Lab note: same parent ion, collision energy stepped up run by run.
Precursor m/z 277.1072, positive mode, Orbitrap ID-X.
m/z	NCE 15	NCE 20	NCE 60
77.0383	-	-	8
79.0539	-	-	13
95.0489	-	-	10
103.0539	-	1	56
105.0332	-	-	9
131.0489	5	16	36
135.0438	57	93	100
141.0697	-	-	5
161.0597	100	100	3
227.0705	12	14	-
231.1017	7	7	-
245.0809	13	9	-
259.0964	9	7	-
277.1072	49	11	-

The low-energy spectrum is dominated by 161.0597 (C10H9O2+), the high-energy spectrum by 135.0438 (C8H7O2+).
Adduct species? [M+H]+
So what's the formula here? C15H16O5
To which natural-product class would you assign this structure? Shikimates and Phenylpropanoids / Styrylpyrones / Kavalactones and derivatives
Tentative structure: COC1=CC(=O)OC(CCc2ccc3c(c2)OCO3)C1
Proposed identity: Dihydromethysticin
